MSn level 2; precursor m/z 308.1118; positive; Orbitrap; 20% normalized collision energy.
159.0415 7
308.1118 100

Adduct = [M+H]+
Neutral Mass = 307.1045
Formula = C14H12F3N5
Fragments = 159.0415 C8H6F3+
Smiles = Cn1ncc2c(NCCc3ccc(F)c(F)c3F)ncnc21
Name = 1-methyl-N-[2-(2,3,4-trifluorophenyl)ethyl]-1H-pyrazolo[3,4-d]pyrimidin-4-amine
